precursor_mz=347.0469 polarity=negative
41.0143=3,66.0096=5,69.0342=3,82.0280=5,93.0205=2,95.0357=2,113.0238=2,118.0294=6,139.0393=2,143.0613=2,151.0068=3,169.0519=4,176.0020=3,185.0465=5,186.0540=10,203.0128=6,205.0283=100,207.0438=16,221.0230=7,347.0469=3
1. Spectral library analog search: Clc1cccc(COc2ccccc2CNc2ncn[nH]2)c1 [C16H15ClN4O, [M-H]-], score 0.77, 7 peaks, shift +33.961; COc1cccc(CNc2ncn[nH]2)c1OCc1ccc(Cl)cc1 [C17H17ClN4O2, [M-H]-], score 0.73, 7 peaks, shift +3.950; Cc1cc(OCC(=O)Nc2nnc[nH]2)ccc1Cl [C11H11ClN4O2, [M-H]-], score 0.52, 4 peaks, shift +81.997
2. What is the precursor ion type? [M-H]-
3. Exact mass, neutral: 348.0545
4. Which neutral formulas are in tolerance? C16H14Cl2N4O (-0.8 ppm), C15H13F4O3P (+1.0 ppm), C10H12N4O10 (-3.4 ppm), C13H13N6O2PS (-4.8 ppm); 67 CHNOPSFCl formulas within 5 ppm
5. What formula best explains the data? C16H14Cl2N4O
6. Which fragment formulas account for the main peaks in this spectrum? 221.0230 C9H6ClN4O-, 207.0438 C9H8ClN4-, 205.0283 C9H6ClN4-, 186.0540 C9H6N4O-, 118.0294 C7H4NO-
7. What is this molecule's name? N-{5-chloro-2-[(2-chlorobenzyl)oxy]benzyl}-1H-1,2,4-triazol-3-amine
8. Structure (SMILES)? Clc1ccc(OCc2ccccc2Cl)c(CNc2ncn[nH]2)c1
9. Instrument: Orbitrap ID-X, MSn scans merged into one pseudo-MS2
10. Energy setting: NCE 20/30/40/60 merged
